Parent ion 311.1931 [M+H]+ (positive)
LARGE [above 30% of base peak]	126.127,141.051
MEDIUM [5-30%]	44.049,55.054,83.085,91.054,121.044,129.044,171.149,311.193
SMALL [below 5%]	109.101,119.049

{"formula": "C17H24F2N2O", "fragments": "171.149 C9H19N2O+; 141.051 C8H7F2+; 126.127 C8H16N+; 83.085 C6H11+; 55.054 C4H7+", "groups": "amide, primary amine, benzene ring, aryl fluoride", "smiles": "CC(NC(=O)C(N)CC1CCCCC1)c1ccc(F)c(F)c1", "instrument": "Orbitrap ID-X", "collision_energy": "stepped or merged NCE 20/30/60"}
